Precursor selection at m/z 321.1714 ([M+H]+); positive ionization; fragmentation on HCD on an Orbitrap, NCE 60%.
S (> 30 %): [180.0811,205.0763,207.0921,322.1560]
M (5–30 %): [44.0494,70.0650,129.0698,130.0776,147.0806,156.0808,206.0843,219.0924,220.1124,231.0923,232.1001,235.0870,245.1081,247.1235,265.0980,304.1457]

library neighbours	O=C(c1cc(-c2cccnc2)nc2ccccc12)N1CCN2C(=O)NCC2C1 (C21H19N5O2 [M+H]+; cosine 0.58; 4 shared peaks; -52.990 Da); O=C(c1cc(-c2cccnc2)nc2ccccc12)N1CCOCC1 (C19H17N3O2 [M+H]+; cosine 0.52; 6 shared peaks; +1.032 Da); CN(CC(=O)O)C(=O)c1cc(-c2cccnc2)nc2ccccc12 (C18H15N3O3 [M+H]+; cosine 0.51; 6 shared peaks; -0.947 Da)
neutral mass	320.1637
formula	C19H20N4O
fragments	304.1457 C19H18N3O+; 247.1235 C17H15N2+; 245.1081 C17H13N2+; 232.1001 C16H12N2+; 207.0921 C14H11N2+; 206.0843 C14H10N2+; 205.0763 C14H9N2+; 44.0494 C2H6N+
neutral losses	H3N (ammonia) to 304.1457
smiles	NC(=O)c1cccc2cn(-c3ccc(C4CCCNC4)cc3)nc12
name	Niraparib
